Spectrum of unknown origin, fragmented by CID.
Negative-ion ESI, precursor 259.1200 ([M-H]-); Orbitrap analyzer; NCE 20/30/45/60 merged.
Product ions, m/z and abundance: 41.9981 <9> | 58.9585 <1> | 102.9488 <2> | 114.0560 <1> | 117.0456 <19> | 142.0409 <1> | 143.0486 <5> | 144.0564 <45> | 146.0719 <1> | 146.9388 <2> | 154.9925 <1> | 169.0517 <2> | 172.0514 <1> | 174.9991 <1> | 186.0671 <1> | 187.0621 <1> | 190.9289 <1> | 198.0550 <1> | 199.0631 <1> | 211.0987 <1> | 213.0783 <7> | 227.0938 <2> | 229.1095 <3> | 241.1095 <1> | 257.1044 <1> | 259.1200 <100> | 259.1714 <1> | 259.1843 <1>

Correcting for [M-H]-, the parent compound comes out at 259.1200 + 1.0073 = 260.1273 Da.
8 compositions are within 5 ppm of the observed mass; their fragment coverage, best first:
C13H16N4O2 -0.2 ppm, 93%
C8H16F4N4O +4.8 ppm, 24%
C10H17FN4O3 -4.6 ppm, 11%
C8H16F4N4O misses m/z 114.0560; C13H16N4O2 gets it as C5H8NO2-.
Most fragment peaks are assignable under C13H16N4O2, so it is kept (-0.2 ppm, RDBE 8).
Interpretation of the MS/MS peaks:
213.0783 C11H9N4O-, loss of C2H6O
144.0564 C8H6N3-, loss of C5H9NO2
143.0486 C8H5N3-, loss of C5H10NO2
41.9981 CNO-, loss of C12H15N3O; cyanate
Q: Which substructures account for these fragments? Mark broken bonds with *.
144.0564 *c1ccc2c(N)ncnc2c1
143.0486 *c1ccc2c(N)ncnc2c1
Everything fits CCC(CO)NC(=O)c1ccc2c(N)ncnc2c1, a C13H16N4O2 molecule.
